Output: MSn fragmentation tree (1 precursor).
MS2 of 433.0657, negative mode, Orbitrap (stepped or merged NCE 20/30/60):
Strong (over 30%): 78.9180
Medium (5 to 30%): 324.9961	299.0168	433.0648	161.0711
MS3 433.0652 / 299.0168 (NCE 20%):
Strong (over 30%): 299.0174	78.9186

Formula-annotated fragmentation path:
C22H18BrN4O-, minus C7H6N2O gives C15H12BrN2-
Q: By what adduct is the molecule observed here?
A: [M-H]-
Q: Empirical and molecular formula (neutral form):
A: C22H19BrN4O
Q: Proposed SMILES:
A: O=C(CCc1c(-c2ccc(Br)cc2)nc2ccccn12)NCc1cccnc1
Q: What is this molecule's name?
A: 3-[2-(4-BROMOPHENYL)IMIDAZO[1,2-A]PYRIDIN-3-YL]-N-[(PYRIDIN-3-YL)METHYL]PROPANAMIDE
